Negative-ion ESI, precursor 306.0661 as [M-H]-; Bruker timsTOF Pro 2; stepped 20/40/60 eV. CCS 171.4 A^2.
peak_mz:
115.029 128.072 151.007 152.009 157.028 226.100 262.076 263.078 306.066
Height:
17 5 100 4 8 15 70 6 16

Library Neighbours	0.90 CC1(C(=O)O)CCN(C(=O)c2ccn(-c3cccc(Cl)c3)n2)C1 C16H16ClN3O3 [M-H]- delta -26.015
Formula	C14H14ClN3O3
Precursor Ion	C14H13ClN3O3-
Smiles	O=C(O)CC1CCCN1C(=O)c1cnn2cccc(Cl)c12
Name	2-(1-{4-chloropyrazolo[1,5-a]pyridine-3-carbonyl}pyrrolidin-2-yl)acetic acid
